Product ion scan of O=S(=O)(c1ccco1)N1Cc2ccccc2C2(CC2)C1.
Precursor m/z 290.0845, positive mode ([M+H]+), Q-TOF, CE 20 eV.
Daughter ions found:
290.085 2 C15H16NO3S+
158.097 15 C11H12N+
143.086 100 C11H11+
141.071 2 C11H9+
130.981 2 C4H3O3S+
128.063 33 C10H8+
127.055 5 C10H7+
115.055 3 C9H7+
CCS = 159.5
